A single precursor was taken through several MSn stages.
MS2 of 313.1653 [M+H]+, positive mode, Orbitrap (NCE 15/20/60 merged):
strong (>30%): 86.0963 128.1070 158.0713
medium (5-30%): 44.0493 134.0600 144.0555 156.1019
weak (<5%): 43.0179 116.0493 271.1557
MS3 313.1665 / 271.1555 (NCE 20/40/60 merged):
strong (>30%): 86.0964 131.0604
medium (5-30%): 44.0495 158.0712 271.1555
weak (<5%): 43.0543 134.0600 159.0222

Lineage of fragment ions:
C17H21N4O2+, minus C2H2O gives C15H19N4O+
Q: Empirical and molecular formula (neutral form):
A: C17H20N4O2
Q: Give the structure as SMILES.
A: c1(-c2noc(C(CC(C)C)NC(C)=O)n2)ccc2[nH]ccc2c1
